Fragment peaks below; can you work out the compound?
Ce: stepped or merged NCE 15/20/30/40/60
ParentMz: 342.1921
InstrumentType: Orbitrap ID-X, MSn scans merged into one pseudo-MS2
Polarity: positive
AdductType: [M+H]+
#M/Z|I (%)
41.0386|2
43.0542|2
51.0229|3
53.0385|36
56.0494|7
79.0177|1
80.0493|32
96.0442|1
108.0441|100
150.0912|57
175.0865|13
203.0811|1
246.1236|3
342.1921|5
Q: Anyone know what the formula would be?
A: C18H23N5O2
Q: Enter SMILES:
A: CCCOc1ccc(CN2CCN(C(=O)c3cnccn3)CC2)cn1
Q: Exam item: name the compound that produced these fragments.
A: 2-{4-[(6-PROPOXYPYRIDIN-3-YL)METHYL]PIPERAZINE-1-CARBONYL}PYRAZINE
